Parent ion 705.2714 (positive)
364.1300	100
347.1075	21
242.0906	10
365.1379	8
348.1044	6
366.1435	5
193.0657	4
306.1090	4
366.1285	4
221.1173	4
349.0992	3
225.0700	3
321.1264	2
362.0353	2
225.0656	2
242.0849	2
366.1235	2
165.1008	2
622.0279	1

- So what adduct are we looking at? [2M+Na]+
- Exact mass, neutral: 341.1409
- Molecular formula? C15H23N3O4S
- Suggested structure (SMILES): CC(Nc1ccc(CS(=O)(=O)C(C)(C)C)cc1)C(=O)NC(N)=O
- Common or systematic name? [2-({4-[(2-methylpropane-2-sulfonyl)methyl]phenyl}amino)propanoyl]urea
- MS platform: Bruker timsTOF Pro 2
- Collision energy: 40 eV
- CCS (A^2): 245.6
